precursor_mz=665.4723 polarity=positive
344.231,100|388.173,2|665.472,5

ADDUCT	[2M+Na]+
FORMULA	C18H31N3O2
INSTRUMENT	Bruker timsTOF Pro 2
COLLISION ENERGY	20 eV
CCS	267.3
